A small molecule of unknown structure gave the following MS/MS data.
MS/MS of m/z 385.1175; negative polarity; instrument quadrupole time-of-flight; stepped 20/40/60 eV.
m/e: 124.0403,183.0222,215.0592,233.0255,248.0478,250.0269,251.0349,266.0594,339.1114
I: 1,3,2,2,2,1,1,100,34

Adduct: [M+HCOO]-
Neutral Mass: 340.1190
Precursor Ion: C17H22ClN2O6-
Neutral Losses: CH2O2 (formic acid from the adduct) to 339.1114
Formula: C16H21ClN2O4
Rdbe: 7
Name: 2-[1-(3-chloro-5-methoxybenzoyl)-3-hydroxypiperidin-3-yl]-N-methylacetamide
Smiles: CNC(=O)CC1(O)CCCN(C(=O)c2cc(Cl)cc(OC)c2)C1
